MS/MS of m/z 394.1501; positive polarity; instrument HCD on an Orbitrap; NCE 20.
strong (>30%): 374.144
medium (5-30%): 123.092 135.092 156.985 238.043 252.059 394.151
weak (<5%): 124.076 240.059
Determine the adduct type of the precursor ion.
[M+H]+
Computed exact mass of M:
393.1419
What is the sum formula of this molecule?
C20H22ClF2N3O
Can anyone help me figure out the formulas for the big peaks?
374.144 C20H22ClFN3O+; 252.059 C13H12ClFNO+; 240.059 C12H12ClFNO+; 238.043 C12H10ClFNO+; 156.985 C7H3ClFO+; 135.092 C8H11N2+; 123.092 C7H11N2+
Name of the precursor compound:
Befiradol
What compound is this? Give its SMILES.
C1(F)(CNCc2ccc(C)cn2)CCN(C(=O)c2ccc(F)c(Cl)c2)CC1
